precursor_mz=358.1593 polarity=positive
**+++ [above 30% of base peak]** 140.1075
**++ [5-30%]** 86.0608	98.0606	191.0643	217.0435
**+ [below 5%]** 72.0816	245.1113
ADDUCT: [M+H]+
CANDIDATE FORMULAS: C16H24FN3O3S (-0.6 ppm), C19H23N3O2S (+2.6 ppm), C18H22F3NO3 (-8.8 ppm); 65 CHNOPSFCl formulas within 10 ppm
FORMULA: C19H23N3O2S
SMILES: Cc1nc(-c2ccccc2)sc1NC(=O)C(C(C)C)N1CCCC1=O
INSTRUMENT: Bruker timsTOF Pro 2
COLLISION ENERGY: 40 eV
CCS: 189.3
